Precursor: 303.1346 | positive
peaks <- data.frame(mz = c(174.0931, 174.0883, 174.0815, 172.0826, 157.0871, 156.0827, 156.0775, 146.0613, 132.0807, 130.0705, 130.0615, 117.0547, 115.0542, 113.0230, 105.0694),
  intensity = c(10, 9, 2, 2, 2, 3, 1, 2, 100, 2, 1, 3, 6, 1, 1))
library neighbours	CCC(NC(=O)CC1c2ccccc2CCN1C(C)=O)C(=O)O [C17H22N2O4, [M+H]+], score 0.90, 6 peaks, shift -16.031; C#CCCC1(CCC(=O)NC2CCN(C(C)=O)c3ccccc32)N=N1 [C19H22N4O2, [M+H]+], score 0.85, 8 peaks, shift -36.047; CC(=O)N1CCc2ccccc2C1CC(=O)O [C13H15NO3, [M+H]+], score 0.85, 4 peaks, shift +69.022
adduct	[M+H]+
candidate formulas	C13H19FN2O5 (-1.6 ppm), C16H18N2O4 (+2.2 ppm), C14H20F2N2OS (+2.9 ppm), C8H22N4O6S (+4.4 ppm); 40 CHNOPSFCl formulas within 10 ppm
formula	C16H18N2O4
fragments	174.0931 C11H12NO+, 132.0807 C9H10N+, 115.0542 C9H7+
smiles	C1CN(C(C)=O)c2ccccc2C1NC(=O)C1(C(=O)O)CC1
instrument	Bruker timsTOF Pro 2
collision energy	40 eV
ccs	166.2
